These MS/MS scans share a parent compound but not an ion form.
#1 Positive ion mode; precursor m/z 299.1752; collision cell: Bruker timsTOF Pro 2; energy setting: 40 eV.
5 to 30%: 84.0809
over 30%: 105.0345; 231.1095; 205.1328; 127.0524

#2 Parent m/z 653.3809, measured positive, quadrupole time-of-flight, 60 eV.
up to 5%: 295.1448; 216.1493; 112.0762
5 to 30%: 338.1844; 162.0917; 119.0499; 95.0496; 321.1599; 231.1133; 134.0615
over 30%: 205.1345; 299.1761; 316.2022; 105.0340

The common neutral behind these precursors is 315.1945 from 299.1752 as [M+H-NH3]+; 315.1958 from 653.3809 as [2M+Na]+.
What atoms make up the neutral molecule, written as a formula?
C18H25N3O2
MS2 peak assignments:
from the [M+H-NH3]+ precursor, 205.1328 C12H17N2O+; 105.0345 C7H5O+; 84.0809 C5H10N+
Canonical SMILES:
NC1CC(CC(=O)N2CCCN(C(=O)c3ccccc3)CC2)C1
Proposed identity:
2-(3-aminocyclobutyl)-1-(4-benzoyl-1,4-diazepan-1-yl)ethan-1-one
